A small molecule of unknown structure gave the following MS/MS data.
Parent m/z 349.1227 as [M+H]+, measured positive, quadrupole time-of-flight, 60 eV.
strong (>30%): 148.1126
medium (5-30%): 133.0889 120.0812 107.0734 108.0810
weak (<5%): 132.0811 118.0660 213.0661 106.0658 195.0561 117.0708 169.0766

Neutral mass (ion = [M+H]+): 349.1227 - 1.0073 = 348.1154 Da.
formula_candidates=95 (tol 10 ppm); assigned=C17H20N2O4S; error=+3.0 ppm; rdbe=9
Annotated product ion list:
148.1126 C10H14N+, loss of C7H7NO4S
108.0810 C7H10N+, loss of C10H11NO4S
107.0734 C7H9N+, loss of C10H12NO4S
Here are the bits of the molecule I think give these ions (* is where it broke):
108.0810 *c1ccc(N(*)C)cc1
107.0734 *c1ccc(N(*)C)cc1
Everything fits 2-[(4-tert-butylphenyl)(methyl)sulfamoyl]pyridine-4-carboxylic acid, C17H20N2O4S, SMILES CN(c1ccc(C(C)(C)C)cc1)S(=O)(=O)c1cc(C(=O)O)ccn1.
